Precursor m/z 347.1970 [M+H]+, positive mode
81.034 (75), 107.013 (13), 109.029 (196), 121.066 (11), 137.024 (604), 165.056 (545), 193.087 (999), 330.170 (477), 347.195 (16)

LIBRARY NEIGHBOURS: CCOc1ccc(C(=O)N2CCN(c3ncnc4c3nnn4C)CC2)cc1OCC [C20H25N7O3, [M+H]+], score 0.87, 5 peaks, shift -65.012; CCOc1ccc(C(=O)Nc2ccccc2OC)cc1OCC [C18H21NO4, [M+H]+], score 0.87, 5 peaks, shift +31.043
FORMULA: C19H26N2O4
RDBE: 8
SMILES: O(CC)c1ccc(C(=O)NC2C3CCC(C3)C2C(N)=O)cc1OCC
INSTRUMENT: Bruker timsTOF Pro 2
COLLISION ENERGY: 20/40/60 eV combined
CCS: 189.2
